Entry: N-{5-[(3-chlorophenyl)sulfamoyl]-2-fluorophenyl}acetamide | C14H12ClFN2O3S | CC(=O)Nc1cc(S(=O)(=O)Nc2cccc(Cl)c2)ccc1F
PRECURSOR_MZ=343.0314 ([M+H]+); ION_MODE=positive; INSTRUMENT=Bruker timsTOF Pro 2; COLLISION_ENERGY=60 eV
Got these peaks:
127.019=100 110.040=52[C6H5FN+] 90.034=36[C6H4N+] 83.029=22 92.050=13[C6H6N+] 100.008=10 99.000=7 114.011=7 202.091=5 91.042=4[C6H5N+] 142.006=4 63.023=3 127.997=3[C5H3FNS+] 201.082=2
